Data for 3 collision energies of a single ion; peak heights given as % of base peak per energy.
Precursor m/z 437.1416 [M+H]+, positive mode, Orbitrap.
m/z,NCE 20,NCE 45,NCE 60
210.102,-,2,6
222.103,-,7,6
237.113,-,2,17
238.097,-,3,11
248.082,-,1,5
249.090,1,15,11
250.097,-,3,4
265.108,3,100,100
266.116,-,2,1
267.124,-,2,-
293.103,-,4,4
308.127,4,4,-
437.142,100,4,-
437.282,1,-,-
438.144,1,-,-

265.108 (C15H13N4O+) becomes the base peak at high energy, while 437.142 (C23H19F2N4O3+) holds that role at low energy.
{"formula": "C23H18F2N4O3", "smiles": "O=C(COc1ccc(F)c(F)c1)N1CCc2c(nc3cc(-c4ccccc4)[nH]n3c2=O)C1"}
